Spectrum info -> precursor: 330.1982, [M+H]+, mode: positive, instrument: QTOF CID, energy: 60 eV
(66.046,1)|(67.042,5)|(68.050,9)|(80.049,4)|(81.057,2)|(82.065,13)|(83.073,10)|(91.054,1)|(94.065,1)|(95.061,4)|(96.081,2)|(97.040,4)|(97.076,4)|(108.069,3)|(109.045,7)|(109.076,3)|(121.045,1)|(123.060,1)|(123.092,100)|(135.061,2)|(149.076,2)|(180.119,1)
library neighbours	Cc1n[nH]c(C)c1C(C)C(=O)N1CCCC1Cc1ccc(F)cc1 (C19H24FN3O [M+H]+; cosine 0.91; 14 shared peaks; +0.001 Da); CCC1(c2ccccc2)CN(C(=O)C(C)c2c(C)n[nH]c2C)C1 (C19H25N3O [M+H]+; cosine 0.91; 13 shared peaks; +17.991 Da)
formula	C19H24FN3O
smiles	Cc1n[nH]c(C)c1C(C)C(=O)N1CCC(c2ccccc2F)CC1
